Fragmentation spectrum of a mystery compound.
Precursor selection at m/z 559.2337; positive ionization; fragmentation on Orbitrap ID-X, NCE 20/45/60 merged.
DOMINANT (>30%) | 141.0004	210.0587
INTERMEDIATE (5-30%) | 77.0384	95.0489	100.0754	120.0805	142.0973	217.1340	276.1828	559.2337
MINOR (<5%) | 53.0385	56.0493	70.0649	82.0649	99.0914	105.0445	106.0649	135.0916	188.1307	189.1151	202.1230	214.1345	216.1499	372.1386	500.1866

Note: [M+H]+ assumed; M = 559.2337 - 1.0073 = 558.2264 Da.
With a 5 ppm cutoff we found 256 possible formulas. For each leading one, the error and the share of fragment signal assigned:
C25H40FN4O3PS2 +0.1 ppm, 99%
C18H36ClFN10O5S +0.1 ppm, 100%
C17H36FN10O6PS +0.5 ppm, 100%
C26H34N6O6S +0.7 ppm, 100%
Result: C26H34N6O6S (+0.7 ppm, RDBE 13). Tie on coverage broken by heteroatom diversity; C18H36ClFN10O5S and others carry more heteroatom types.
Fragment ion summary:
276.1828 C14H22N5O+, loss of C12H13NO5S
217.1340 C13H17N2O+, loss of C13H18N4O5S
210.0587 C10H12NO2S+, loss of C16H23N5O4
142.0973 C6H12N3O+, loss of C20H23N3O5S
141.0004 C6H5O2S+, loss of C20H30N6O4
120.0805 C8H10N+, loss of C18H25N5O6S; phenylalanine immonium
100.0754 C5H10NO+, loss of C21H25N5O5S
77.0384 C6H5+, loss of C20H30N6O6S; phenyl
70.0649 C4H8N+, loss of C22H27N5O6S; pyrrolinium (proline/pyrrolidine immonium)
Bond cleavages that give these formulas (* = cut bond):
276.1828 *NC(*)Cc1ccc(NC(=O)CCCCN=C(N)N)cc1
210.0587 *C1CCCN1S(=O)(=O)c1ccccc1
142.0973 *C(=O)CCCCN=C(N)N
141.0004 *S(=O)(=O)c1ccccc1
Spectrum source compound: OC(=O)C(Cc1ccc(NC(=O)CCCCN=C(N)N)cc1)NC(=O)C1CCCN1S(=O)(=O)c1ccccc1, C26H34N6O6S.
